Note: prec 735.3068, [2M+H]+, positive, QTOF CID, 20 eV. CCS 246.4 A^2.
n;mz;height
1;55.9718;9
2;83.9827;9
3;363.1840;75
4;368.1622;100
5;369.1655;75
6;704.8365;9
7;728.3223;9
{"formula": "C18H20F3N3O2", "precursor_ion": "C36H41F6N6O4+"}
